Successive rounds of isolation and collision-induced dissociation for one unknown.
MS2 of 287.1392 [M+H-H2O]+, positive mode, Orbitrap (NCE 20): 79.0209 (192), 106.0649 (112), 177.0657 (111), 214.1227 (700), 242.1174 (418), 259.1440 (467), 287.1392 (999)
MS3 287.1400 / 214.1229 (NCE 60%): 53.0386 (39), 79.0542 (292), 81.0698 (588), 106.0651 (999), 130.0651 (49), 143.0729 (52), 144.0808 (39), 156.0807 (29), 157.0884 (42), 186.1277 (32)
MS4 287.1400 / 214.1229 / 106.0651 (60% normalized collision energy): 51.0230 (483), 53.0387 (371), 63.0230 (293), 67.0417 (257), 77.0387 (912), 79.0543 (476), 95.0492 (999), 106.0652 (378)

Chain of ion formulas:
C16H19N2O3+, minus C2H3NO2 gives C14H16NO+, minus C7H8O gives C7H8N+
Empirical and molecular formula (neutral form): C16H20N2O4. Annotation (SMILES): NC(=O)Cc1ccc(NC(=O)C2CCCC(C(=O)O)C2)cc1.
